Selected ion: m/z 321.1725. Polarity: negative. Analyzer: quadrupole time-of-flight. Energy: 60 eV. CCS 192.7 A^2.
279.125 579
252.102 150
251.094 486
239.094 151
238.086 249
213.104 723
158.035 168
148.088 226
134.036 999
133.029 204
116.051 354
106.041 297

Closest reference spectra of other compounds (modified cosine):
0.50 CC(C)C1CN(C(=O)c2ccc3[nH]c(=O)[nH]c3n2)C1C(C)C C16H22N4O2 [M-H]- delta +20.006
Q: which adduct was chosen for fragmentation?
[M-H]-
Best-fit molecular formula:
C19H22N4O
The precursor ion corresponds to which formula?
C19H21N4O-
Connectivity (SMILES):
O=C(Nc1cnc(CC2CC2)nc1)c1cccc(N2CCCC2)c1
